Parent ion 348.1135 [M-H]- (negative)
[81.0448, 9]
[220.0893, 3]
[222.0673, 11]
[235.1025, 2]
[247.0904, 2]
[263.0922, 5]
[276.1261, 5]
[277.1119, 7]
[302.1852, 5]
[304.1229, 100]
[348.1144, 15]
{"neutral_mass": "349.1193", "formula": "C17H20ClN3O3", "fragments": "304.1229 C16H19ClN3O-, 276.1261 C15H19ClN3-, 222.0673 C13H8N3O-, 81.0448 C4H5N2-", "smiles": "CC(C)CN(Cc1cccc(Cl)c1)C(=O)c1cc(C(=O)O)nn1C", "instrument": "Bruker timsTOF Pro 2", "collision_energy": "stepped 20/40/60 eV", "ccs": "193.3"}
